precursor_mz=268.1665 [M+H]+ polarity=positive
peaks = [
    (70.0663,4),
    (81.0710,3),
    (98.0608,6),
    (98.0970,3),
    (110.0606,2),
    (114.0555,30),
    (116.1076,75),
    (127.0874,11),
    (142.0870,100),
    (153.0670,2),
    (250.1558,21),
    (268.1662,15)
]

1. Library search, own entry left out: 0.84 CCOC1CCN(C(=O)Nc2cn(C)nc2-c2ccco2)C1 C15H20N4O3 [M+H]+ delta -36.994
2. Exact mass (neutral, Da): 267.1583
3. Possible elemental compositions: C13H21N3O3 (+3.5 ppm), C11H18FN7 (-5.8 ppm), C10H25N3O3S (-9.1 ppm); 10 CHNOPSFCl formulas within 10 ppm
4. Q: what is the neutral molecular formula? C13H21N3O3
5. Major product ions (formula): 142.0870 C7H12NO2+; 116.1076 C6H14NO+; 114.0555 C5H8NO2+
6. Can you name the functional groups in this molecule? alcohol, urea, pyrrolidine
7. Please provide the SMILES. Cc1cc(CCNC(=O)N2CCCC2CCO)on1
8. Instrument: Bruker timsTOF Pro 2
9. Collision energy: 20 eV
